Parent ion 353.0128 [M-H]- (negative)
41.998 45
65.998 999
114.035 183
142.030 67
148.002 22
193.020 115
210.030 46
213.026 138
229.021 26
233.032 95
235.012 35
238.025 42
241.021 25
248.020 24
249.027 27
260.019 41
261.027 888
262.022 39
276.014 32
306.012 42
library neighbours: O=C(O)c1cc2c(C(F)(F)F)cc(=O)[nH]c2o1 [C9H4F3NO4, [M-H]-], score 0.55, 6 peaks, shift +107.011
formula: C13H5F3N4O5
precursor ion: C13H4F3N4O5-
fragments: 306.012 C13H3F3N3O3-, 262.022 C12H3F3N3O-, 261.027 C13H4F3N2O-, 238.025 C12H4N3O3-, 235.012 C11H2F3N2O-, 233.032 C12H4F3N2-, 210.030 C11H4N3O2-, 41.998 CNO-
smiles: N#Cc1c(C(F)(F)F)c([N+](=O)[O-])c(-c2cccc([N+](=O)[O-])c2)[nH]c1=O
name: SynuClean-D
instrument: Orbitrap ID-X
collision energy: NCE 60%
